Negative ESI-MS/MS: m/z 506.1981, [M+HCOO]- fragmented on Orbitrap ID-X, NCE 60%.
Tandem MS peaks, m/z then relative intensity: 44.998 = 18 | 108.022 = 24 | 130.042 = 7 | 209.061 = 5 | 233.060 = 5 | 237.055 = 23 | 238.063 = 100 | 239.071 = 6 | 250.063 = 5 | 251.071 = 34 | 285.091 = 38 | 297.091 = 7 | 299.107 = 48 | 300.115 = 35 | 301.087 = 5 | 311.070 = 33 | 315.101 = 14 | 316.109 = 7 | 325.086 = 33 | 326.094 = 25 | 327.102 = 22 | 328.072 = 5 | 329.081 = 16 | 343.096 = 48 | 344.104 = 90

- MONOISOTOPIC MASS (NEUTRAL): 461.2002
- Which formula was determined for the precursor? C29H29FNO6-
- What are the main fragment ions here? 344.104 C22H16O4-, 343.096 C22H15O4-, 238.063 C15H10O3-
- What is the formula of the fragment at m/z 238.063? C15H10O3-
- Which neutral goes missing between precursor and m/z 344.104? C7H13FNO2
- Formula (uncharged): C28H28FNO4
- IHD? 15
- What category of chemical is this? Phenylpropanoids and polyketides > Flavonoids > Hydroxyflavonoids
- Which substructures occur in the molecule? phenol, tertiary amine, benzene ring
- Any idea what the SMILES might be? CC1=C(c2cccc(O)c2)C(c2ccc(OCCN3CC(CF)C3)cc2)Oc2ccc(O)cc21
